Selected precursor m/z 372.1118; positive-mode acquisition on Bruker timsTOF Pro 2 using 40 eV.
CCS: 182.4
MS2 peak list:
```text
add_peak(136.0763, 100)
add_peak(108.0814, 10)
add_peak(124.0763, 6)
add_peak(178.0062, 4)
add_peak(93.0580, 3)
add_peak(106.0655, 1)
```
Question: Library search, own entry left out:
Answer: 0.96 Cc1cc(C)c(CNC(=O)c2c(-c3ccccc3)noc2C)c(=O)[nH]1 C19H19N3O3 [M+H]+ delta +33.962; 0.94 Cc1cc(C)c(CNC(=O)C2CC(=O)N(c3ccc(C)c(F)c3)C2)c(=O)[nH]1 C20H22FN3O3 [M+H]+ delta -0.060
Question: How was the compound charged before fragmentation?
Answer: [M+H]+
Question: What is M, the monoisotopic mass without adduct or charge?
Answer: 371.1037
Question: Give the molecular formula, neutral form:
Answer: C19H18ClN3O3
Question: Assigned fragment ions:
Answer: 178.0062 C9H5ClNO+, 136.0763 C8H10NO+, 124.0763 C7H10NO+, 108.0814 C7H10N+
Question: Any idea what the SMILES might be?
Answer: Cc1cc(C)c(CNC(=O)c2c(-c3ccccc3Cl)noc2C)c(=O)[nH]1
